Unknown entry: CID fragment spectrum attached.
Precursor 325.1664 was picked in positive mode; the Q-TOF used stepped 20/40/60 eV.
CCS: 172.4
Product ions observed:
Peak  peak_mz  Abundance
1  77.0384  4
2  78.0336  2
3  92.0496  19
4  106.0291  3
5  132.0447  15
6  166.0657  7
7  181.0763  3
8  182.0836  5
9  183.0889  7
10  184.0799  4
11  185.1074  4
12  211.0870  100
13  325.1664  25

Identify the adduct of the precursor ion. [M+H]+. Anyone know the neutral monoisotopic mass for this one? 324.1586. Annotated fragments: 211.0870 C13H11N2O+; 132.0447 C8H6NO+; 92.0496 C6H6N+. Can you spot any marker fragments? 77.0384 = phenyl. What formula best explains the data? C18H20N4O2. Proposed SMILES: CN1CCC(NC(=O)c2ccccc2NCc2cccnc2)C1=O.
